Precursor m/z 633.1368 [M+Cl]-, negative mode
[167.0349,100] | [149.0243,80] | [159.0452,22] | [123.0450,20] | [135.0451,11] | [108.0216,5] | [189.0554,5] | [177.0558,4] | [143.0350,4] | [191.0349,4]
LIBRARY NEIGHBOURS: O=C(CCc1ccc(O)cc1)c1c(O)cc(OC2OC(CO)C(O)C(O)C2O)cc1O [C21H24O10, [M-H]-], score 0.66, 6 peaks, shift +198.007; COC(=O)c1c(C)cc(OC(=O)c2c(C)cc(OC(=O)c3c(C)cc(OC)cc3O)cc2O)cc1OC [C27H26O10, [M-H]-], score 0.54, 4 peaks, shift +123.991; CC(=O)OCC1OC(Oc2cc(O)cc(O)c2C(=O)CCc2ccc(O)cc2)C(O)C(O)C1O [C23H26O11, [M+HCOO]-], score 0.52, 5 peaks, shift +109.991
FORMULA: C30H30O13
FRAGMENTS: 167.0349 C8H7O4-; 159.0452 C10H7O2-; 149.0243 C8H5O3-
NP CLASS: Shikimates and Phenylpropanoids; Phenylethanoids (C6-C2); Phenylethanoids
GROUPS: ester; ketone; alcohol; glycoside; benzene ring
NAME: Jacaglabroside b
SMILES: O=C1C=CC(O)(CC(=O)OCC2OC(OC(=O)CC3(O)C=CC(=O)C=C3)C(OC(=O)Cc3ccccc3)C(O)C2O)C=C1
REPORTED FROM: Jacaranda glabra
INSTRUMENT: Orbitrap ID-X
COLLISION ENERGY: 20% (normalized)
